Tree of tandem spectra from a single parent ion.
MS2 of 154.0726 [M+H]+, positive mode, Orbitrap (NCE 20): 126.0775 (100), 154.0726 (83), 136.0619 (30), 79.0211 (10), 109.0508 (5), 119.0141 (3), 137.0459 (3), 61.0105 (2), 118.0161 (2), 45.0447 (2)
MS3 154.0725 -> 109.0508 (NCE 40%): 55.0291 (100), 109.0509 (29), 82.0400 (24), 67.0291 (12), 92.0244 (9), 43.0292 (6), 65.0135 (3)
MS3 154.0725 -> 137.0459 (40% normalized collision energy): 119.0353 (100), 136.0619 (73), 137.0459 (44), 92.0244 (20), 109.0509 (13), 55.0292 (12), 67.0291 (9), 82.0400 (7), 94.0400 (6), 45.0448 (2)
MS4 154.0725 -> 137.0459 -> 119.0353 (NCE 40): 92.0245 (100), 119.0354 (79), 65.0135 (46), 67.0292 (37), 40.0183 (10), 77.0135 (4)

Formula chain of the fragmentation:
C5H8N5O+ -(CH3NO)-> C4H5N4+
C5H8N5O+ -(H3N)-> C5H5N4O+ -(H2O)-> C5H3N4+
formula	C5H7N5O
name	FAPy-adenine
smiles	Nc1ncnc(N)c1NC=O
